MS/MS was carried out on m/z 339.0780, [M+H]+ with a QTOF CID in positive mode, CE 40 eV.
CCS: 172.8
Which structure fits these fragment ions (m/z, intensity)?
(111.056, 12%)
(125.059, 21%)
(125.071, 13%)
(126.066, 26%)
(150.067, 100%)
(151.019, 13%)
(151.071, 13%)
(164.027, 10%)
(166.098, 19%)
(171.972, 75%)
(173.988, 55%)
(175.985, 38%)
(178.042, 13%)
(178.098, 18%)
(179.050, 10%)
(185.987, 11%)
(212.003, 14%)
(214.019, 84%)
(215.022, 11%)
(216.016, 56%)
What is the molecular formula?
C15H16Cl2N4O
Structure, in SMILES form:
n1(C)ccnc(NC2CCN(c3ccc(Cl)cc3Cl)C2)c1=O
